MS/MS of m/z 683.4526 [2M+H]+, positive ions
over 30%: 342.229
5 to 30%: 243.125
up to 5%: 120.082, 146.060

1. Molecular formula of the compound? C19H27N5O
2. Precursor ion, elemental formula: C38H55N10O2+
3. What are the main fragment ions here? 342.229 C19H28N5O+, 243.125 C13H15N4O+, 120.082 C8H10N+
4. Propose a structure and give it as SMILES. CC1CCCN(Cc2ccc(CNC(=O)Nc3cnn(C)c3)cc2)C1
5. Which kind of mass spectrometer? Bruker timsTOF Pro 2
6. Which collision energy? 20/40/60 eV combined
7. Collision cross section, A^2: 270.6
